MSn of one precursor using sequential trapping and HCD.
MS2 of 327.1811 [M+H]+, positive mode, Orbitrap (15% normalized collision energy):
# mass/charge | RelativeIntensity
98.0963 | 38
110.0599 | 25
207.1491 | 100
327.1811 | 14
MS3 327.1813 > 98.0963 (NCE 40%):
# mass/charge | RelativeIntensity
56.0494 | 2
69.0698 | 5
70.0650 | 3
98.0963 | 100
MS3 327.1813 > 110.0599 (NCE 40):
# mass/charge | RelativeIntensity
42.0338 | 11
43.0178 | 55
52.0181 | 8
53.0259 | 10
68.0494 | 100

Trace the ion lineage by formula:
C18H23N4O2+ -(C12H11N3O2)-> C6H12N+
C18H23N4O2+ -(C12H15N3O)-> C6H8NO+
Q: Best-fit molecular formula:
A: C18H22N4O2
Q: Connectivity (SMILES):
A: Cc1noc(C)c1CN1CCC(COc2cc(C#N)ccn2)CC1
